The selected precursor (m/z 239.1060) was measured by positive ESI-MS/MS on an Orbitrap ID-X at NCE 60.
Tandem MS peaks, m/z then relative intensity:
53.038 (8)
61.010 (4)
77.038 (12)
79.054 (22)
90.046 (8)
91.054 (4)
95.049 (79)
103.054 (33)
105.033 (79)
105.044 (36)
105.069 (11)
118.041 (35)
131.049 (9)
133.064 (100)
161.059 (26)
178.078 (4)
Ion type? [M+H]+
What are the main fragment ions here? 161.059 C10H9O2+, 133.064 C9H9O+, 118.041 C8H6O+, 105.033 C7H5O+, 103.054 C8H7+, 95.049 C6H7O+, 79.054 C6H7+, 77.038 C6H5+
Determine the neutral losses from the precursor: C6H6 (benzene) to 161.059
Structurally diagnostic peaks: 105.033 = benzoyl; 77.038 = phenyl
What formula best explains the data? C16H14O2
Functional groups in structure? ketone, methoxy, benzene ring
Translate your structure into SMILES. COc1ccc(C=CC(=O)c2ccccc2)cc1
Chemical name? 4-Methoxychalcone
